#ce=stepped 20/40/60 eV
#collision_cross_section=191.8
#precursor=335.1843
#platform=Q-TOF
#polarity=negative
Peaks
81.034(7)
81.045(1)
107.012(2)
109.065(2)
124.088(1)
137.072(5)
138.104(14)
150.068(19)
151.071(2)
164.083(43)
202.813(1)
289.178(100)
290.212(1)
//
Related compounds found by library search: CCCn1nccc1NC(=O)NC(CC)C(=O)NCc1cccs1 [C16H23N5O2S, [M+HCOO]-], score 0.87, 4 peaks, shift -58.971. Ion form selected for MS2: [M+HCOO]-. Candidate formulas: C16H25F3O (+1.2 ppm), C14H22N6O (+2.0 ppm), C14H30N2S2 (+3.6 ppm), C12H27N4O2P (-3.7 ppm), C16H31ClS (+9.0 ppm); 13 CHNOPSFCl formulas within 10 ppm. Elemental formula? C14H22N6O. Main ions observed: 289.178 C14H21N6O-, 164.083 C8H10N3O-, 150.068 C7H8N3O-, 138.104 C7H12N3-, 137.072 C7H9N2O-. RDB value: 7. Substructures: urea, pyrazole. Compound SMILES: c1(NC(=O)Nc2cnn(CC(C)C)c2)c(C)nn(C)c1C. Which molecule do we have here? 3-[1-(2-methylpropyl)-1H-pyrazol-4-yl]-1-(1,3,5-trimethyl-1H-pyrazol-4-yl)urea.
